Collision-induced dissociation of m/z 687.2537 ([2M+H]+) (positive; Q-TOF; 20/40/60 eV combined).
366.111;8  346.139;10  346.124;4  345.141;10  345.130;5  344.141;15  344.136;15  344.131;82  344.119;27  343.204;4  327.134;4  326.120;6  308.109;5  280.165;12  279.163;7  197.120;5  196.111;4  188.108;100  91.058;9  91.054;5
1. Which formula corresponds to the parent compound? C19H21NO3S
2. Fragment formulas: 344.131 C19H22NO3S+; 326.120 C19H20NO2S+; 188.108 C12H14NO+; 91.054 C7H7+
3. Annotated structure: S(=O)(=O)(Cc1ccccc1)Cc1cccc(NC(=O)C2CCC2)c1
